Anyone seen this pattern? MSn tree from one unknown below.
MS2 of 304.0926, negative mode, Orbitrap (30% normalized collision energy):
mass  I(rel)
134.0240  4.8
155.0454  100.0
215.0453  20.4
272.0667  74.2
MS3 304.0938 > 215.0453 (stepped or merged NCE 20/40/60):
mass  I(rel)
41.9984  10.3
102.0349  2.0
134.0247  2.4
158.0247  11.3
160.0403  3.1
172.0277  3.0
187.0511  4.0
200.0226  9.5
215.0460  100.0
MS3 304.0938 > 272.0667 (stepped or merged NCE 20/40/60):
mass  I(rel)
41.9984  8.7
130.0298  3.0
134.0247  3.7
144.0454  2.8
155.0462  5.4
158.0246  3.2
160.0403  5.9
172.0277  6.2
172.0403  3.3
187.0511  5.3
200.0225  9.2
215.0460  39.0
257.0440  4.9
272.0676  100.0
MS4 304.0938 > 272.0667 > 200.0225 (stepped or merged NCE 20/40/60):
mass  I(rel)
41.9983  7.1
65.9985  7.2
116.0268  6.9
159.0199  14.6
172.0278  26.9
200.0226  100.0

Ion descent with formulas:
C14H14N3O5- -(C3H7NO2)-> C11H7N2O3-
C14H14N3O5- -(CH4O)-> C13H10N3O4-
{"adduct": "[M-H]-", "formula": "C14H15N3O5", "smiles": "COC(=O)Nc1cccc(Oc2cc(=O)n(C)c(=O)n2C)c1"}
